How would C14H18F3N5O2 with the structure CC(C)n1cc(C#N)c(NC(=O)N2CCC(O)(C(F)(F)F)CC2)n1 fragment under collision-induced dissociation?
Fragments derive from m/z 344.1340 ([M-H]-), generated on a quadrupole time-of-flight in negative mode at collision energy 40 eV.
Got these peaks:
| mass | Int. | Annotation |
| --- | --- | --- |
| 68.996 | 27 | CF3- |
| 69.035 | 4 | C4H5O- |
| 90.010 | 5 | C4N3- |
| 98.062 | 15 | C5H8NO- |
| 106.029 | 100 | C6H4NO- |
| 133.016 | 29 | C5HN4O- |
| 149.084 | 75 | C7H9N4- |
| 166.063 | 4 |  |
Collision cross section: 182.6
